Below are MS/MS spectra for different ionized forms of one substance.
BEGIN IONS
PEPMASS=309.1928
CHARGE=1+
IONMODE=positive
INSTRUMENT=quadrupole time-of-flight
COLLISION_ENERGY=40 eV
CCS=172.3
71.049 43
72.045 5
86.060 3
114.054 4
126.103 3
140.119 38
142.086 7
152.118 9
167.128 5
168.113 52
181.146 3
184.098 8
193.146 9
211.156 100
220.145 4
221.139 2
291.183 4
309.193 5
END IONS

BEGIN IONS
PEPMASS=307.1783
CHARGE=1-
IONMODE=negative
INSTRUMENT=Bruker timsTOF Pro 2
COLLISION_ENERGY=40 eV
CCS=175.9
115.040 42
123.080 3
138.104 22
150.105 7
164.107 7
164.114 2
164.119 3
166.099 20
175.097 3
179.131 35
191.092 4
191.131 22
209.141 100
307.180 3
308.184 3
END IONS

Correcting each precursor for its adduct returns 308.1855 from 309.1928 as [M+H]+; 308.1856 from 307.1783 as [M-H]-.
{"formula": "C15H24N4O3", "fragments": "from the [M-H]- precursor, 209.141 C10H17N4O-; 191.131 C10H15N4-; 179.131 C9H15N4-; 138.104 C7H12N3-; 115.040 C5H7O3-", "name": "2-(3-tert-butyl-1H-1,2,4-triazol-5-yl)-4-(oxolane-2-carbonyl)morpholine", "smiles": "CC(C)(C)c1n[nH]c(C2CN(C(=O)C3CCCO3)CCO2)n1"}
